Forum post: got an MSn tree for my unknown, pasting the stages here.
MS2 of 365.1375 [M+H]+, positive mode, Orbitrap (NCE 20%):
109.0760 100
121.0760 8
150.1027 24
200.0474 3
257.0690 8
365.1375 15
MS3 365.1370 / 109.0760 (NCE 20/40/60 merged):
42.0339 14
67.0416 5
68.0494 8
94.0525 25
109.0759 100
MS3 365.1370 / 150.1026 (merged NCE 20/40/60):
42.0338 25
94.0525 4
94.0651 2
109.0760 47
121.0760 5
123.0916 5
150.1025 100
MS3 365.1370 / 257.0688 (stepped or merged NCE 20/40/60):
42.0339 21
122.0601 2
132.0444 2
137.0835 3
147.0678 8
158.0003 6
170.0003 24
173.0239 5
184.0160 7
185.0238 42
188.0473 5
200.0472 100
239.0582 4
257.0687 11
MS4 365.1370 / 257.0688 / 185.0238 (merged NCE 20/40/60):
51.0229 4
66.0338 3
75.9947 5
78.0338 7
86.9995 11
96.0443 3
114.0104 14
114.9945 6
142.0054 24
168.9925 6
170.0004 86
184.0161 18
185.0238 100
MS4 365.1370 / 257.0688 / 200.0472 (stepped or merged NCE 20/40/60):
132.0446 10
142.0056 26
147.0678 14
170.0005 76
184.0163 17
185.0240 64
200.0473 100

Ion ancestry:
C17H22ClN4O3+, minus C11H13ClN2O3 gives C6H9N2+
C17H22ClN4O3+, minus C9H10ClNO3 gives C8H12N3+
C17H22ClN4O3+, minus C6H8N2 gives C11H14ClN2O3+, minus C2H3NO gives C9H11ClNO2+
{"formula": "C17H21ClN4O3", "smiles": "COc1cc(OC)c(NC(=O)CN2CCc3c(ncn3C)C2)cc1Cl"}
